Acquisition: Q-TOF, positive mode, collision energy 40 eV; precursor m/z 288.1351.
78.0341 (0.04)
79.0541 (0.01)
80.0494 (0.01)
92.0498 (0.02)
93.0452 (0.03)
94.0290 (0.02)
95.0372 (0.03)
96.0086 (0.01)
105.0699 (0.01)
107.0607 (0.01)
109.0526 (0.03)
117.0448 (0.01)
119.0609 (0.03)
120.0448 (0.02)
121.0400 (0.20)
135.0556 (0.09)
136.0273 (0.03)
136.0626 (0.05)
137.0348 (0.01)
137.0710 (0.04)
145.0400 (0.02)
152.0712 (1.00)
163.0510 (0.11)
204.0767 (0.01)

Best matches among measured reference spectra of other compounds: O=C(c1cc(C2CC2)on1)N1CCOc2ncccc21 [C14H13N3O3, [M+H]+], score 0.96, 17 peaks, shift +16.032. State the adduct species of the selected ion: [M+H]+. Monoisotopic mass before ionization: 287.1270. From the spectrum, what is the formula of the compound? C15H17N3O3. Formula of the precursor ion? C15H18N3O3+. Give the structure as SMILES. CC(C)(C)c1cc(C(=O)N2CCOc3ncccc32)no1.
